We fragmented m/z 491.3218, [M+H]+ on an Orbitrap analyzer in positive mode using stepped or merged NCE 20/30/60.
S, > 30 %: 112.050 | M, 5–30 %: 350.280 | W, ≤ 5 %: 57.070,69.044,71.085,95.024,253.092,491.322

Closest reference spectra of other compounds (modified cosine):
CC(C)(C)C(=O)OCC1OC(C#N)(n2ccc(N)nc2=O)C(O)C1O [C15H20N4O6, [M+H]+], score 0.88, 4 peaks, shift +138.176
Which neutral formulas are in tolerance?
C29H47ClN2S (-0.7 ppm), C26H42N4O5 (-2.0 ppm), C22H43F5N4S (+3.4 ppm), C19H42N10O3S (-3.4 ppm); 46 CHNOPSFCl formulas within 5 ppm
Molecular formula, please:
C26H42N4O5
Compound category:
Pyrimidine 2-deoxyribonucleosides
Structure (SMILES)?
CCCCCCCCCCCCCCCC(=O)Nc1ccn(C2OC(CO)C(O)C2C#N)c(=O)n1
Chemical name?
Sapacitabine
